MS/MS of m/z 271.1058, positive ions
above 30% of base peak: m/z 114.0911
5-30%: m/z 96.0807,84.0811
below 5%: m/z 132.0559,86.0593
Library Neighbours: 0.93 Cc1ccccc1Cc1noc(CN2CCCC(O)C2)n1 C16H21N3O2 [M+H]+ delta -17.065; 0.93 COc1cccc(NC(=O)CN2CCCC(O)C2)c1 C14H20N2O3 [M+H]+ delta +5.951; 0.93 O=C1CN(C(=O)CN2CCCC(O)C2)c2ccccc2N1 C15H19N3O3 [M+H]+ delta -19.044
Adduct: [M+Na]+
Neutral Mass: 248.1161
Formula: C13H16N2O3
Precursor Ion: C13H16N2NaO3+
Smiles: o1nc(CN2CCCC(O)C2)cc1-c1ccco1
Instrument: Bruker timsTOF Pro 2
Collision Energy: 40 eV
Ccs: 162.6
